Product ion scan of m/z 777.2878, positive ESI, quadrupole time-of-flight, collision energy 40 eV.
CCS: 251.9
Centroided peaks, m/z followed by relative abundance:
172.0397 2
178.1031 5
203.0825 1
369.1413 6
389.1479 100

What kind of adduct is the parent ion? [2M+H]+
Mass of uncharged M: 388.1399
What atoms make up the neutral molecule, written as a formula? C21H19F3N2O2
Q: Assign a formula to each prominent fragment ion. 369.1413 C21H19F2N2O2+, 178.1031 C11H13FN+
What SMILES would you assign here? CC(Cc1ccccc1C(F)(F)F)N(C)C(=O)c1c[nH]c(=O)c2ccccc12
Proposed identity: N-methyl-1-oxo-N-{1-[2-(trifluoromethyl)phenyl]propan-2-yl}-1,2-dihydroisoquinoline-4-carboxamide
